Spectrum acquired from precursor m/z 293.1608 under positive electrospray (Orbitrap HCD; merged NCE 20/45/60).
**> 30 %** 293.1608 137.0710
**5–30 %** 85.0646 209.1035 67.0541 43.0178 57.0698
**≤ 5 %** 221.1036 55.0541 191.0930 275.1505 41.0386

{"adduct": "[M+H]+", "neutral_mass": "292.1535", "precursor_ion": "C14H21N4O3+", "fragments": "209.1035 C9H13N4O2+; 85.0646 C5H9O+; 67.0541 C5H7+; 57.0698 C4H9+; 43.0178 C2H3O+", "formula": "C14H20N4O3", "rdbe": "7", "groups": "amide; morpholine; pyrimidine", "smiles": "O1CCCC1CNC(=O)c1cc(N2CCOCC2)ncn1"}
